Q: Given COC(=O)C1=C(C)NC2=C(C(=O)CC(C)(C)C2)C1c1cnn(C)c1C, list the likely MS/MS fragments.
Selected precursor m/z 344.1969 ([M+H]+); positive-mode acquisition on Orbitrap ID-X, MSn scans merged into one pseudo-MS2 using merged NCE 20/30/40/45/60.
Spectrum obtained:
97.0759 281 C5H9N2+
121.0522 79 C7H7NO+
132.0444 102 C8H6NO+
144.0806 113 C10H10N+
149.0471 283 C8H7NO2+
160.0393 189 C9H6NO2+
164.0706 222 C9H10NO2+
188.1070 362 C12H14NO+
192.0655 255 C10H10NO3+
216.1020 533 C13H14NO2+
248.1281 999 C14H18NO3+
344.1965 610 C19H26N3O3+
